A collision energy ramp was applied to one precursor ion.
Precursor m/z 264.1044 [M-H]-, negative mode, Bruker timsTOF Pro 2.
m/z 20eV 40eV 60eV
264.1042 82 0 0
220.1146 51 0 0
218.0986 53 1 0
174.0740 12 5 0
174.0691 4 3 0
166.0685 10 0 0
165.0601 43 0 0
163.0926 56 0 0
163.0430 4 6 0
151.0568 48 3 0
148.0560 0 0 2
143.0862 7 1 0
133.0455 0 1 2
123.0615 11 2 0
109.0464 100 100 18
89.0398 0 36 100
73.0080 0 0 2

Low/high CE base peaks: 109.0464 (C7H6F-) / 89.0398 (C7H5-).
- Formula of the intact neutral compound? C14H16FNO3
- Structure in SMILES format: Cc1ccc(C(=O)N(CC(=O)O)CC2CC2)cc1F
